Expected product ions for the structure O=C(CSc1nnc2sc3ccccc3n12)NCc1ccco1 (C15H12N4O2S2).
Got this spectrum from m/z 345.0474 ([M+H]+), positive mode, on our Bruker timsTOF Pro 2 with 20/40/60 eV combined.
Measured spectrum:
{"ms2": [[81.0345, 66], [102.0346, 6], [149.0173, 3], [165.9787, 3], [177.9786, 27], [191.9818, 23], [205.9846, 7], [220.0006, 10], [247.9951, 100], [345.0477, 46]]}
Collision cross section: 179.0
